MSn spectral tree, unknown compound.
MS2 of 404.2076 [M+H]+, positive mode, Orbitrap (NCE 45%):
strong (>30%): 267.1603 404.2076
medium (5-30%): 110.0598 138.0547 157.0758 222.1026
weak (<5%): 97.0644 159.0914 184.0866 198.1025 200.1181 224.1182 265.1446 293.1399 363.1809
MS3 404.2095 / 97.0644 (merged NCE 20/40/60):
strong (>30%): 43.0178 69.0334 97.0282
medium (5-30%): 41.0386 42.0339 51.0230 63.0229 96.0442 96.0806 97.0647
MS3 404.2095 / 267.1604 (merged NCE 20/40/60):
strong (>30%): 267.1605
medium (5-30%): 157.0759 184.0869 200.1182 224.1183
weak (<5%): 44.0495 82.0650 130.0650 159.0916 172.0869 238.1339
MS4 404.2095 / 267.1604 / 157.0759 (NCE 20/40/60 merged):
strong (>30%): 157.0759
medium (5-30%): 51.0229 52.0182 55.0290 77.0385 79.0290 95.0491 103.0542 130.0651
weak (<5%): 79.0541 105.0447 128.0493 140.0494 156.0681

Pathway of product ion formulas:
C23H26N5O2+, minus C7H7NO2 gives C16H19N4+, minus C6H10N2 gives C10H9N2+
1. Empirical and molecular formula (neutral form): C23H25N5O2
2. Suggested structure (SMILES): Cc1noc(C)c1CC(=O)N1CC2CN(c3ccc(-c4ccccc4)nn3)CC2C1
